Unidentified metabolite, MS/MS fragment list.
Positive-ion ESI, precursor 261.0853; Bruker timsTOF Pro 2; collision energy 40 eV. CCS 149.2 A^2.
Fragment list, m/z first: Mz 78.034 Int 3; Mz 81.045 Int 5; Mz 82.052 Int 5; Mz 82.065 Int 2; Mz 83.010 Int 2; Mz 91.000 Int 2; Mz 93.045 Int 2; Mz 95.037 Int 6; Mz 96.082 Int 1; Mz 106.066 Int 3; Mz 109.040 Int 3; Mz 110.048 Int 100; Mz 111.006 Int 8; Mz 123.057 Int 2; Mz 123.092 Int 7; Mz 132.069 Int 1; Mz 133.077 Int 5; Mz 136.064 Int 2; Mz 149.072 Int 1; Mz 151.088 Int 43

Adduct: [M+H]+
Neutral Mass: 260.0773
Precursor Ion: C11H12F3N2O2+
Fragments: 111.006 C3H2F3O+; 82.052 C4H6N2+; 81.045 C4H5N2+
Formula: C11H11F3N2O2
Rdbe: 6
Smiles: CC1CN(C(=O)CC(F)(F)F)c2cccnc2O1
